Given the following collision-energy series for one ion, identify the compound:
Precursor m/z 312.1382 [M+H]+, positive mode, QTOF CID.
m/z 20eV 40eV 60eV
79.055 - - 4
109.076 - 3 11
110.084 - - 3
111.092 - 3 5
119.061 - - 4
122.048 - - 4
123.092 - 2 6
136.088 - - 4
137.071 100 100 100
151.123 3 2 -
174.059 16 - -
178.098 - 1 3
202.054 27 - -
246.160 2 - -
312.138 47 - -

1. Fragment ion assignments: 202.054 C8H12NO3S+, 174.059 C7H12NO2S+, 137.071 C7H9N2O+, 109.076 C6H9N2+
2. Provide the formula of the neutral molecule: C14H21N3O3S
3. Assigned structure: C=CCN(C(=O)c1c(C)nn(C)c1C)C1CCS(=O)(=O)C1
